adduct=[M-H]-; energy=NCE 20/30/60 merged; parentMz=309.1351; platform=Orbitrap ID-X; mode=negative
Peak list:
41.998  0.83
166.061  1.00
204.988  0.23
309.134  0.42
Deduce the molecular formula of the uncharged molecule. C17H18N4O2. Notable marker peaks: 41.998 = cyanate. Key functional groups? amide; benzene ring; indole; pyrazole. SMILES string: Cc1cc2cc(CNC(=O)c3cnn4c3OCCC4)ccc2[nH]1.
